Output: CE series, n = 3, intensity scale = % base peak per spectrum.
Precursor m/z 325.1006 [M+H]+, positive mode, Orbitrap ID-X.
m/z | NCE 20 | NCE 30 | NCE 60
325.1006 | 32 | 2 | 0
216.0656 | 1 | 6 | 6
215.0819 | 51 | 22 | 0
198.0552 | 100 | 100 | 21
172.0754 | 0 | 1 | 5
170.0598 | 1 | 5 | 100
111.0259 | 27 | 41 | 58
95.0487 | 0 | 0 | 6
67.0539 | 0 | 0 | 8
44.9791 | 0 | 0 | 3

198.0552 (C12H8NO2+) rules the low-energy spectrum, and 170.0598 (C11H8NO+) rules the high-energy one.
Which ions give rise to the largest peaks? 215.0819 C12H11N2O2+, 198.0552 C12H8NO2+, 170.0598 C11H8NO+, 111.0259 C6H7S+. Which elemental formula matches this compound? C18H16N2O2S. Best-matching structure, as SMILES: O=C(NCCc1cccs1)c1cccc(Oc2ccccn2)c1. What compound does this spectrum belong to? 3-(pyridin-2-yloxy)-N-[2-(thiophen-2-yl)ethyl]benzamide.
